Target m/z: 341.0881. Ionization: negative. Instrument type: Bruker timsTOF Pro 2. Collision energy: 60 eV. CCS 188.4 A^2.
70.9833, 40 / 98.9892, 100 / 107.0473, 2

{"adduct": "[M-H]-", "formula": "C17H15FN4OS", "groups": "amide; thioether; benzene ring; aryl fluoride", "smiles": "Cc1ccc(NC(=O)c2ccc(CSc3nnc[nH]3)cc2)c(F)c1", "name": "N-(2-fluoro-4-methylphenyl)-4-[(4H-1,2,4-triazol-3-ylsulfanyl)methyl]benzamide"}
